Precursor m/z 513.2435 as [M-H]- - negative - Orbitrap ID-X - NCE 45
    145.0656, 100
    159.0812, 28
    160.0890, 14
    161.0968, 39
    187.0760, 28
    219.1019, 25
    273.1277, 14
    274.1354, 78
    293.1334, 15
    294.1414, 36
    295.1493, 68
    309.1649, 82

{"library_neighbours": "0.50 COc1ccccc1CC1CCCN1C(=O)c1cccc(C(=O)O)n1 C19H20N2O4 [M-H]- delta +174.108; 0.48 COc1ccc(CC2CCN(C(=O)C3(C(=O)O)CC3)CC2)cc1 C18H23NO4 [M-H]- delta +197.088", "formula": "C33H35FO4", "fragments": "309.1649 C24H21-, 274.1354 C20H18O-, 219.1019 C13H15O3-, 187.0760 C12H11O2-, 161.0968 C11H13O-, 160.0890 C11H12O-, 159.0812 C11H11O-, 145.0656 C10H9O-", "groups": "carboxylic acid; methoxy; benzene ring; aryl fluoride", "smiles": "COc1ccc(F)c(-c2ccc(COc3cccc(C(CC(=O)O)C4CC4)c3)cc2C2=CCCC2(C)C)c1"}
